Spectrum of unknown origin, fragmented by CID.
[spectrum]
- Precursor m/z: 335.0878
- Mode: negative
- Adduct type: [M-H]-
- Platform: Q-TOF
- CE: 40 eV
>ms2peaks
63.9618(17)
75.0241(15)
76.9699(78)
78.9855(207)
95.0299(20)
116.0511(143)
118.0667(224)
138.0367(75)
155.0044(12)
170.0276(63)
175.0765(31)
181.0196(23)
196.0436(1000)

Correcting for [M-H]-, the parent compound comes out at 335.0878 + 1.0073 = 336.0951 Da.
Tolerance 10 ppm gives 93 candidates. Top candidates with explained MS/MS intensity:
C13H18F2N2O4S -1.4 ppm, 99%
C16H17FN2O3S +2.0 ppm, 100%
C12H16F3N4O2P -3.6 ppm, 93%
The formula C16H17FN2O3S best accounts for the observed fragments, at +2.0 ppm and RDBE 9.
The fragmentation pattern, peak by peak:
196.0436 C9H10NO2S-, loss of C7H6FNO
170.0276 C7H8NO2S-, loss of C9H8FNO
138.0367 C7H5FNO-, loss of C9H11NO2S
118.0667 C8H8N-, loss of C8H8FNO3S
116.0511 C8H6N-, loss of C8H10FNO3S
78.9855 CH3O2S-, loss of C15H13FN2O
76.9699 CHO2S-, loss of C15H15FN2O
Correct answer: CC(NC(=O)c1ccccc1F)c1ccccc1NS(C)(=O)=O with formula C16H17FN2O3S
